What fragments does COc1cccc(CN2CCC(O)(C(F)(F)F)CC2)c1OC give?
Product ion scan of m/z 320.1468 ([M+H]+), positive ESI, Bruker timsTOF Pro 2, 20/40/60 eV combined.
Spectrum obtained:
strong (>30%): 135.045 136.053 151.076 320.148
medium (5-30%): 91.055
weak (<5%): 77.040 121.065
